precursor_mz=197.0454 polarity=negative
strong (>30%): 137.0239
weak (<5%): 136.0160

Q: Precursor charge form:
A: [M-H]-
Q: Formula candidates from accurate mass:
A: C7H12F2O2S (+0.4 ppm), C9H10O5 (-0.7 ppm), C5H6F4N4 (-0.9 ppm)
Q: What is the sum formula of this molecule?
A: C9H10O5
Q: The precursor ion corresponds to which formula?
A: C9H9O5-
Q: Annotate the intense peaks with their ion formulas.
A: 137.0239 C7H5O3-, 136.0160 C7H4O3-
Q: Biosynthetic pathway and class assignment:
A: Shikimates and Phenylpropanoids; Phenylpropanoids (C6-C3); Cinnamic acids and derivatives
Q: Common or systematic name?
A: Vanillylmandelic acid
Q: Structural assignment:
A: COc1cc(C(O)C(=O)O)ccc1O
Q: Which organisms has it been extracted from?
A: Homo sapiens
Q: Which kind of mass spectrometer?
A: Orbitrap ID-X
Q: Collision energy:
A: NCE 60
